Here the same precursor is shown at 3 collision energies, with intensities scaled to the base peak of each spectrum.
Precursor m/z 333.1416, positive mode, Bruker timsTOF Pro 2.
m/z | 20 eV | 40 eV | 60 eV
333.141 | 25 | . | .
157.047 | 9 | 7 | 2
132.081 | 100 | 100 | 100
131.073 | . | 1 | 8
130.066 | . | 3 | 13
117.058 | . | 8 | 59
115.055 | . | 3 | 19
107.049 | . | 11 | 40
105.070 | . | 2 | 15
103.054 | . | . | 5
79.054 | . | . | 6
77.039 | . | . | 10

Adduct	[M+H]+
Fragments	130.066 C9H8N+, 117.058 C8H7N+, 115.055 C9H7+, 107.049 C7H7O+, 105.070 C8H9+, 77.039 C6H5+
Formula	C18H18F2N2O2
Name	N-{[4-(difluoromethoxy)phenyl]methyl}-2-(2,3-dihydro-1H-indol-1-yl)acetamide
Smiles	O=C(CN1CCc2ccccc21)NCc1ccc(OC(F)F)cc1
